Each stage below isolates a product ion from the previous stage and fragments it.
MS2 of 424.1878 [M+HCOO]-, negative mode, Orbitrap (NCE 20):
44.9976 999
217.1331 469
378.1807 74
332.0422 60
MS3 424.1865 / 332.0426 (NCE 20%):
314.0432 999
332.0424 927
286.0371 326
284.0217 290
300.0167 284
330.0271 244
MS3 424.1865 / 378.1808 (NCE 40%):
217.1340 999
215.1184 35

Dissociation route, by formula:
C23H26N3O5-, minus CH2O2 gives C22H24N3O3-
{"formula": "C22H25N3O3", "smiles": "c1ccccc1CNC(=O)C1CCN(C(=O)NC2COc3ccccc32)CC1"}
